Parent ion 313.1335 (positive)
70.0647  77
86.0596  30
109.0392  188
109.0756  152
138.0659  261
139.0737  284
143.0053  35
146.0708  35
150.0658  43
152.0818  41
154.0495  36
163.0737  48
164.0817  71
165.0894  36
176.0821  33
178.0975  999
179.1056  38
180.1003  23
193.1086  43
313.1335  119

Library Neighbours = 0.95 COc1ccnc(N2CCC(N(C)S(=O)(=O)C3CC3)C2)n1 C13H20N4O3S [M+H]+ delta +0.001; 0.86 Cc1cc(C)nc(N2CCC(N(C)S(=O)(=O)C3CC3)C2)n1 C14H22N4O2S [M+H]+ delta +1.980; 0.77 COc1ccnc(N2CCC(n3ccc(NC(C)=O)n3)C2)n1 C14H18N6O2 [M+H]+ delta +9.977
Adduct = [M+H]+
Formula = C13H20N4O3S
Smiles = CCC(C)NS(=O)(=O)c1c(C)[nH]c(C)c1-c1nnc(C)o1
Name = N-(BUTAN-2-YL)-2,5-DIMETHYL-4-(5-METHYL-1,3,4-OXADIAZOL-2-YL)-1H-PYRROLE-3-SULFONAMIDE
Instrument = Orbitrap ID-X
Collision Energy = NCE 45%
